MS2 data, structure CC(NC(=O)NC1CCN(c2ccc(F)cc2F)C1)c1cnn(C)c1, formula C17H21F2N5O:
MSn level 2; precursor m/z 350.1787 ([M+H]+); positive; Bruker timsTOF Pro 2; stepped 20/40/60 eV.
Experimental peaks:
strong (>30%): 109.0765
medium (5-30%): 182.0788 199.1046 140.0315 225.0834
weak (<5%): 242.1127 350.1857
CCS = 182.5
